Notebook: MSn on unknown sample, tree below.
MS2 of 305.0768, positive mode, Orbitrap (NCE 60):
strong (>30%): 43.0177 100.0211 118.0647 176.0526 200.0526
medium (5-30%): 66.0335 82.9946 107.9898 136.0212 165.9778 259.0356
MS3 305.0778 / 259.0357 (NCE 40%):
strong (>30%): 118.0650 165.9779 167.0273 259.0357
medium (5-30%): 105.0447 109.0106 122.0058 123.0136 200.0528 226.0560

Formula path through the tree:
C15H17N2OS2+, minus C2H6O gives C13H11N2S2+
Adduct: [M+H]+
Formula: C15H16N2OS2
Smiles: CCSc1nc(=S)n(-c2ccccc2)c(C)c1C(C)=O
